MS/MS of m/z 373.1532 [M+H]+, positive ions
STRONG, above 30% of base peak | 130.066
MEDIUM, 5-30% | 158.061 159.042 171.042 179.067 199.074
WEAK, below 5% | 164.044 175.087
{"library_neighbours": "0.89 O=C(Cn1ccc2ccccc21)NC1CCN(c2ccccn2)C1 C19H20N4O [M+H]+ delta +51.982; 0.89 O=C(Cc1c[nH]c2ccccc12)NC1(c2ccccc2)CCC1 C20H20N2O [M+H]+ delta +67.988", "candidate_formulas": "C16H17FN8O2 (+0.2 ppm), C17H21N6O2P (-1.2 ppm), C21H19F3N2O (+2.6 ppm), C8H21F5N8OS (-5.4 ppm), C18H23F3N2OS (-6.4 ppm); 93 CHNOPSFCl formulas within 10 ppm", "formula": "C21H19F3N2O", "fragments": "199.074 C11H10F3+; 171.042 C9H6F3+; 159.042 C8H6F3+; 158.061 C10H8NO+", "smiles": "c1cccc2c(CC(=O)NC3(c4cccc(C(F)(F)F)c4)CCC3)c[nH]c12", "instrument": "Bruker timsTOF Pro 2", "collision_energy": "40 eV", "ccs": "184.1"}
